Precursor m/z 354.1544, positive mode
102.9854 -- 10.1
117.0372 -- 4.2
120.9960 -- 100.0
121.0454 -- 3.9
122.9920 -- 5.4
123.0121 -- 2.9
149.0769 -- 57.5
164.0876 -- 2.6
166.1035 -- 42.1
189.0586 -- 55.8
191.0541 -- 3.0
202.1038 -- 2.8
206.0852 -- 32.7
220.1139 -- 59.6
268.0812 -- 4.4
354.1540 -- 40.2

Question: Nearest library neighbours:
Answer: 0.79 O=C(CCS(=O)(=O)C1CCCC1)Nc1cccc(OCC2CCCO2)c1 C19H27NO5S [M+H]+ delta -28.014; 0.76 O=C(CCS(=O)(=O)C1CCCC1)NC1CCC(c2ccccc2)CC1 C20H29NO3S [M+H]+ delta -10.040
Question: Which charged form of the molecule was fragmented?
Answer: [M+H]+
Question: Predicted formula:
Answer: C18H24FNO3S
Question: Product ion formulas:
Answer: 268.0812 C13H15FNO2S+; 220.1139 C13H15FNO+; 206.0852 C8H16NO3S+; 189.0586 C8H13O3S+; 166.1035 C10H13FN+; 149.0769 C10H10F+; 120.9960 C3H5O3S+; 102.9854 C3H3O2S+
Question: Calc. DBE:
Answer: 7
Question: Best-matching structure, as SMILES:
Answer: C(CS(=O)(=O)C1CCCC1)C(=O)NCC1(c2ccc(F)cc2)CC1
Question: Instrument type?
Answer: Bruker timsTOF Pro 2
Question: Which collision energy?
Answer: 20 eV
Question: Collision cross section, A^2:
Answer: 183.7
